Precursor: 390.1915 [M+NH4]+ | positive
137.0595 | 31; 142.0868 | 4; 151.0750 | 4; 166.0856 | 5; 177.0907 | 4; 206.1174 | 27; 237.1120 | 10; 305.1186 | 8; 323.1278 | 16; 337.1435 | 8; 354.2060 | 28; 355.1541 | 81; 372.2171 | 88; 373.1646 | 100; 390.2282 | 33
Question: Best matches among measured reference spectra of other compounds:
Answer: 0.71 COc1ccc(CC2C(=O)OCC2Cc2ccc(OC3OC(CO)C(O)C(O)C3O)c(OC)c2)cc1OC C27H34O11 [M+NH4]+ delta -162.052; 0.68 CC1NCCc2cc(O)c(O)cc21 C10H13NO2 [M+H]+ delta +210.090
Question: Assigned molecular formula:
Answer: C21H24O6
Question: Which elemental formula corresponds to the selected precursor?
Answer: C21H28NO6+
Question: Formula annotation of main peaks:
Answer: 373.1646 C21H25O6+; 355.1541 C21H23O5+; 337.1435 C21H21O4+; 323.1278 C20H19O4+; 305.1186 C20H17O3+; 237.1120 C13H17O4+; 177.0907 C11H13O2+; 137.0595 C8H9O2+
Question: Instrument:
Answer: Orbitrap ID-X
Question: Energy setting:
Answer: NCE 15
